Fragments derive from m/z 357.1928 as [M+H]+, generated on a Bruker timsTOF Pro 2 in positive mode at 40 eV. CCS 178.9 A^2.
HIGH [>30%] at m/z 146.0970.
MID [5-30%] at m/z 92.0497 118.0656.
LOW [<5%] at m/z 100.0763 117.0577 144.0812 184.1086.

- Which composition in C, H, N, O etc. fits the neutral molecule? C19H24N4O3
- Molecular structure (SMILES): Cc1nnc(C2CN(C(=O)C3(c4cccnc4)CCCC3)CC(C)O2)o1
